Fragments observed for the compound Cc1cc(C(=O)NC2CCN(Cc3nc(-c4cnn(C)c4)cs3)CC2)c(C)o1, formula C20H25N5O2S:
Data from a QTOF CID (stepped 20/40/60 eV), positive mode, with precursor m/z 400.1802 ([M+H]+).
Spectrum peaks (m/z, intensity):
tall: 123.045,400.181
medium: 138.026,178.044,192.102,235.144
short: 81.034,261.117
Ion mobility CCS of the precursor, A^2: 200.1
